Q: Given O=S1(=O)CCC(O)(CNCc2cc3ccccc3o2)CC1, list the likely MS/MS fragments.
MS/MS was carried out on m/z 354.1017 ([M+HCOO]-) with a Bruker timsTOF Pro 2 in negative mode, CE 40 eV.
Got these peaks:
m/e = 133.0663, 160.0771, 226.1238
RA = 51, 100, 12
assignment = C9H9O-, C10H10NO-, C15H16NO-
